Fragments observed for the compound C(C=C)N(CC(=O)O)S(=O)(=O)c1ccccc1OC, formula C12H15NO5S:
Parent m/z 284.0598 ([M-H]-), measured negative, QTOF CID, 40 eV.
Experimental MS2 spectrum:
# BIG PEAKS (30-100%)
171.0123 [C7H7O3S-]; 77.0398 [C6H5-]; 107.0501 [C7H7O-]
# MID-SIZE PEAKS (5-30%)
93.0345 [C6H5O-]; 105.0341 [C7H5O-]; 156.9972 [C6H5O3S-]; 141.0004 [C6H5O2S-]
# SMALL PEAKS (0-5%)
226.0542 [C10H12NO3S-]
